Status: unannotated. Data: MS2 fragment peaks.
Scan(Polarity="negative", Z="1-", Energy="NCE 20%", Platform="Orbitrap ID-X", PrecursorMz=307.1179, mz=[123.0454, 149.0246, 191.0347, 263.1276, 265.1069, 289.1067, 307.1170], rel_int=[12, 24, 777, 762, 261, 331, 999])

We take [M-H]-, so the intact neutral weighs 307.1179 + 1.0073 = 308.1252 Da.
Candidates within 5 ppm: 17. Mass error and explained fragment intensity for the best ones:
C11H21ClN4O4 +0.1 ppm, 100%
C14H22F2O3S -1.9 ppm, 63%
C10H13FN10O -2.0 ppm, 63%
C16H20O6 -2.6 ppm, 98%
C9H20N6O4S -4.9 ppm, 100%
Equal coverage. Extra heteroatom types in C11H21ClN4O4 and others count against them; C16H20O6 stands (-2.6 ppm, RDBE 7).
Subformula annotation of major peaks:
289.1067 C16H17O5-, loss of water (H2O)
265.1069 C14H17O5-, loss of C2H2O
263.1276 C15H19O4-, loss of carbon dioxide (CO2)
Correct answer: CC1CCCC(O)CC(=O)c2c(O)cc(O)cc2CC(=O)O1 with formula C16H20O6
Which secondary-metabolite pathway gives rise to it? Polyketides / Macrolides
